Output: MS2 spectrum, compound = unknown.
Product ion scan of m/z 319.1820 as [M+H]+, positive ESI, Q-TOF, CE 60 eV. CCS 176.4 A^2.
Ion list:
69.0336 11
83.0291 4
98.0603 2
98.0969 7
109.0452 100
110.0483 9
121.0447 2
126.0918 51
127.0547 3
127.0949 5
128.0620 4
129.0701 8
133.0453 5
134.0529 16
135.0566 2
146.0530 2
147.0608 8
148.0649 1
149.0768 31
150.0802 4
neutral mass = 318.1744
precursor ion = C18H24FN2O2+
fragments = 149.0768 C10H10F+, 126.0918 C7H12NO+, 109.0452 C7H6F+
diagnostic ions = 109.0452 = fluorobenzyl
formula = C18H23FN2O2
rdbe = 8
groups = amide, lactam, benzene ring, aryl fluoride
smiles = CCC(C(=O)NC1CCCc2ccc(F)cc21)N1CCCC1=O
